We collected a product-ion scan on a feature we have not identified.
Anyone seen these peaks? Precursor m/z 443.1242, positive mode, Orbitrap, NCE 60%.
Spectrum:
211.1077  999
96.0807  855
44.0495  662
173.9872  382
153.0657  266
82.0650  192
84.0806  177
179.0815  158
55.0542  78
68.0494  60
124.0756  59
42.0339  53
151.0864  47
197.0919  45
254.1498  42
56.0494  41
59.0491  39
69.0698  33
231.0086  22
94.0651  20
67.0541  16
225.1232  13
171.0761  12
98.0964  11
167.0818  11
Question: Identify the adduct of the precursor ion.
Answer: [M+H]+
Question: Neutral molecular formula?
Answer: C19H24Cl2N4O4
Question: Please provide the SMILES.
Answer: Clc1ccc(NC(=O)CN2CCC(N3CC(=O)N(CCOC)C3=O)CC2)cc1Cl
